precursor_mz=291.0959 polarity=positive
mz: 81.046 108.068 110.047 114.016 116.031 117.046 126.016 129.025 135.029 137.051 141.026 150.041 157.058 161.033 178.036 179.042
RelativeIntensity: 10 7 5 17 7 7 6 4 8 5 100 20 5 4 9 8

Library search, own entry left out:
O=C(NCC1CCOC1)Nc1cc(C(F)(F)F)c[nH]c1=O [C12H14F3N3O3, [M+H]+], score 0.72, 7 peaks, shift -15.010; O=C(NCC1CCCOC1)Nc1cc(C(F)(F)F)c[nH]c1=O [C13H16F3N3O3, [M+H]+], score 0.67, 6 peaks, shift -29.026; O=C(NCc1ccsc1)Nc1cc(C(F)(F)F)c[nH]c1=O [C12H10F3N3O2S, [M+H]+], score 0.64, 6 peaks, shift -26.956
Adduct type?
[M+H]+
Identify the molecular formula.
C12H13F3N2O3
Molecular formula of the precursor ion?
C12H14F3N2O3+
Precursor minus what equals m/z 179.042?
C6H8O2
Substructure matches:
amide, pyridine, trifluoromethyl
In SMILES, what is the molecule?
CC(OCC=C)C(=O)Nc1cc(C(F)(F)F)c[nH]c1=O
MS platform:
Bruker timsTOF Pro 2
Energy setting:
60 eV
Collision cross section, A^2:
161.0
